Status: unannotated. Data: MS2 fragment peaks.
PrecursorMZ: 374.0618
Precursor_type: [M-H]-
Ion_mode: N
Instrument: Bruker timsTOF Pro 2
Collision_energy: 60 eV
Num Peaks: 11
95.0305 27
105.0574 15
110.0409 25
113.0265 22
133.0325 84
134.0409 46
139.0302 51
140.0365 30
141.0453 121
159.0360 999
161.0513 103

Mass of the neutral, [M-H]- basis: 374.0618 + 1.0073 = 375.0691 Da
Mass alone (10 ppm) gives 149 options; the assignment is C17H14FN3O4S, error +0.5 ppm, RDBE 12.
Annotated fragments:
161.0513 C9H6FN2-, loss of C8H7NO4S
159.0360 C9H4FN2-, loss of C8H9NO4S
141.0453 C9H5N2-, loss of C8H8FNO4S
139.0302 C9H3N2-, loss of C8H10FNO4S
Fragment-to-structure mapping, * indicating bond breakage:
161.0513 *c1cnn(-c2ccccc2F)c1
159.0360 *c1cnn(-c2ccccc2F)c1
141.0453 *c1cnn(-c2ccccc2*)c1
139.0302 *c1cnn(-c2ccccc2*)c1
It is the C17H14FN3O4S compound drawn as O=C(O)Cc1cccc(NS(=O)(=O)c2cnn(-c3ccccc3F)c2)c1.
